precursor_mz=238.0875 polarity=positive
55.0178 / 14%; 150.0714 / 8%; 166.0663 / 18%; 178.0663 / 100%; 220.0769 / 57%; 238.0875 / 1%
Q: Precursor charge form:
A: [M+H]+
Q: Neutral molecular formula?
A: C12H12FNO3
Q: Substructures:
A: carboxylic acid, lactam, benzene ring, aryl fluoride
Q: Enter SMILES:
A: O=C(O)CCN1C(=O)CCc2cc(F)ccc21
Q: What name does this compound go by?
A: 3-(6-fluoro-2-oxo-1,2,3,4-tetrahydroquinolin-1-yl)propanoic acid
Q: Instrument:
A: Orbitrap ID-X
Q: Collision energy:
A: 20% (normalized)
